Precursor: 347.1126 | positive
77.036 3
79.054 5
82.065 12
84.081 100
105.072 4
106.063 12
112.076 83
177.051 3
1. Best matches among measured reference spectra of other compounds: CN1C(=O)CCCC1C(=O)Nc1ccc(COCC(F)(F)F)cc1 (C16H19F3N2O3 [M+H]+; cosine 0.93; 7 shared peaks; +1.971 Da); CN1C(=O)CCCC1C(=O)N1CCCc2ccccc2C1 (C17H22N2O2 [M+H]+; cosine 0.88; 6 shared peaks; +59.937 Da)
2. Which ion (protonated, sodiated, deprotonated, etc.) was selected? [M+Na]+
3. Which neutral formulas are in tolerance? C16H21ClN2O3 (-2.1 ppm), C16H24Cl2F2 (+3.3 ppm), C9H20N6O5S (+5.5 ppm); 47 CHNOPSFCl formulas within 10 ppm
4. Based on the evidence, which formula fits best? C16H21ClN2O3
5. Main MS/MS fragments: 112.076 C6H10NO+; 106.063 C5H9NNa+; 105.072 C8H9+; 84.081 C5H10N+; 82.065 C5H8N+
6. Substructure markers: 84.081 = tetrahydropyridinium (piperidine type)
7. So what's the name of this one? N-[2-chloro-4-(propan-2-yloxy)phenyl]-1-methyl-6-oxopiperidine-2-carboxamide
8. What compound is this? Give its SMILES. CN1C(=O)CCCC1C(=O)Nc1ccc(OC(C)C)cc1Cl
9. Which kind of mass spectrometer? Bruker timsTOF Pro 2
10. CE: 60 eV
11. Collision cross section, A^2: 190.8
